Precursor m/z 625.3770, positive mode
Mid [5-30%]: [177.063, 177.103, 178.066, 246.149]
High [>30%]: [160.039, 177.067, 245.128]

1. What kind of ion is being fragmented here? [2M+H]+
2. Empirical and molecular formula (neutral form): C19H24N2O2
3. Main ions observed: 245.128 C14H17N2O2+, 177.067 C9H9N2O2+, 160.039 C9H6NO2+
4. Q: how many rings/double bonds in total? 9
5. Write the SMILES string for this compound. O=C(Cc1noc2ccccc12)N(C1CCCC1)C1CCCC1
6. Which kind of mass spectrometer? Bruker timsTOF Pro 2
7. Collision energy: 60 eV
8. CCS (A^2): 248.8
